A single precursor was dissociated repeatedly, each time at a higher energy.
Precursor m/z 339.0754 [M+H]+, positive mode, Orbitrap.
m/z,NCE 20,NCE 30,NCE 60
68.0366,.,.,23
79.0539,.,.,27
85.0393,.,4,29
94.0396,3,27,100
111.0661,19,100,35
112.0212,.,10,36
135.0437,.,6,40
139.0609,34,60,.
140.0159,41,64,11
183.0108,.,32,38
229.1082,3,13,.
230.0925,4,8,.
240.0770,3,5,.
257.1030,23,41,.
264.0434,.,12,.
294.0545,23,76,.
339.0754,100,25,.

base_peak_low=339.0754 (C13H15N4O5S+); base_peak_high=94.0396 (C4H4N3+)
FRAGMENTS	294.0545 C12H12N3O4S+; 264.0434 C11H10N3O3S+; 183.0108 C8H7O3S+; 140.0159 C6H6NOS+; 139.0609 C5H7N4O+; 135.0437 C8H7O2+; 111.0661 C4H7N4+; 94.0396 C4H4N3+
FORMULA	C13H14N4O5S
SMILES	Cc1cc(S(=O)(=O)Nc2cnn(CC(N)=O)c2)ccc1C(=O)O
NAME	4-{[1-(carbamoylmethyl)-1H-pyrazol-4-yl]sulfamoyl}-2-methylbenzoic acid
